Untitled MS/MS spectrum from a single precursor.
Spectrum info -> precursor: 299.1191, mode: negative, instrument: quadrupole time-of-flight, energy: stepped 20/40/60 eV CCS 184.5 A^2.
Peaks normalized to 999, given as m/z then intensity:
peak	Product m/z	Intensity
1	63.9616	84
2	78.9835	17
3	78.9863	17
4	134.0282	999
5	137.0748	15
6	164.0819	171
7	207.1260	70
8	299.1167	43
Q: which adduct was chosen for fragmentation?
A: [M-H]-
Q: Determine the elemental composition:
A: C12H20N4O3S
Q: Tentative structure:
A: c1(NC(=O)N2CCS(=O)(=O)CC2)cnn(CC(C)C)c1
